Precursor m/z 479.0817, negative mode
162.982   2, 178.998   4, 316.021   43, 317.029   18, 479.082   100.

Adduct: [M-H]-
Neutral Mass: 480.0904
Candidate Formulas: C16H20F4O12 (-0.2 ppm), C18H32Cl2FO3PS2 (-0.4 ppm), C21H20O13 (-2.9 ppm), C13H21ClF4N8OS2 (-3.0 ppm); 243 CHNOPSFCl formulas within 5 ppm
Formula: C21H20O13
Fragments: 317.029 C15H9O8-, 316.021 C15H8O8-
Class: Phenylpropanoids and polyketides > Flavonoids > Flavonoid glycosides
Smiles: O=c1c(OC2OC(CO)C(O)C(O)C2O)c(-c2cc(O)c(O)c(O)c2)oc2cc(O)cc(O)c12
Name: myricetin-3-O-hexoside
Reported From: Betula pubescens, Betula pendula, Vitis vinifera, Trifolium repens, among others
Instrument: Orbitrap ID-X
Collision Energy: NCE 20
